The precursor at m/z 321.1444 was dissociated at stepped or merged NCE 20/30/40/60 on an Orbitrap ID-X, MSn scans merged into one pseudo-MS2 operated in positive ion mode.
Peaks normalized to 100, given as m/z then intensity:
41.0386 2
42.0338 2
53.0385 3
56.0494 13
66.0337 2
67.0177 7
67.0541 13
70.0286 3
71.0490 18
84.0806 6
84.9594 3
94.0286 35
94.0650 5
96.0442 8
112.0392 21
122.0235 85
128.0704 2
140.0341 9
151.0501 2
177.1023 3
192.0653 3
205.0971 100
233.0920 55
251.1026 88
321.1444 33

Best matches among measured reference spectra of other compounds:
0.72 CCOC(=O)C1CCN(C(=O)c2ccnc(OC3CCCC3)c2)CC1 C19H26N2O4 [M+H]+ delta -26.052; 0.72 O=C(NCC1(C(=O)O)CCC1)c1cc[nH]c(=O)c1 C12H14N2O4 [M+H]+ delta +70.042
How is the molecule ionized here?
[M+H]+
Possible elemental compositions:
C16H20N2O5 (-0.3 ppm), C12H24F3O4P (+2.2 ppm), C11H20F4N2O4 (+3.8 ppm), C13H21FN2O6 (-3.9 ppm), C9H17FN8O4 (+4.5 ppm); 23 CHNOPSFCl formulas within 5 ppm
Elemental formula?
C16H20N2O5
Which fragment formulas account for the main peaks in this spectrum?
251.1026 C12H15N2O4+, 233.0920 C12H13N2O3+, 205.0971 C11H13N2O2+, 122.0235 C6H4NO2+, 112.0392 C5H6NO2+, 94.0286 C5H4NO+, 71.0490 C4H7O+, 56.0494 C3H6N+
In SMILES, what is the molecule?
O=C(O)C1CCCN(C(=O)c2ccnc(OC3CCOC3)c2)C1
